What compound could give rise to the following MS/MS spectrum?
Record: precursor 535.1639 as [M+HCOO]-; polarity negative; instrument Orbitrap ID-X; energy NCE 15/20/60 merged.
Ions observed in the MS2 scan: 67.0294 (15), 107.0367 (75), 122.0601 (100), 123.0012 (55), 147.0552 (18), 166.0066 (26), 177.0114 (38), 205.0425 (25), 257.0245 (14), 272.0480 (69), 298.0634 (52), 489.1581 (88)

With [M+HCOO]- as the ion type, we get M = 535.1639 - 44.9982 = 490.1657.
Elemental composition C26H26N4O4S (-3.6 ppm, RDBE 16), picked from 186 formulas within 5 ppm.
Explaining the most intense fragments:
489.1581 C26H25N4O4S-, loss of formic acid from the adduct (CH2O2)
205.0425 C10H9N2OS-, loss of C17H18N2O5
177.0114 C8H5N2OS-, loss of C19H22N2O5
166.0066 C6H4N3OS-, loss of C21H23NO5
123.0012 C5H3N2S-, loss of C22H24N2O6
122.0601 C7H8NO-, loss of C20H19N3O5S
Compound: N-(3-METHOXYPHENYL)-1-[3-(3-METHOXYPHENYL)-4-OXO-3H,4H-THIENO[3,2-D]PYRIMIDIN-2-YL]PIPERIDINE-3-CARBOXAMIDE. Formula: C26H26N4O4S. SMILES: N1(c2nc3ccsc3c(=O)n2-c2cccc(OC)c2)CCCC(C(=O)Nc2cccc(OC)c2)C1.
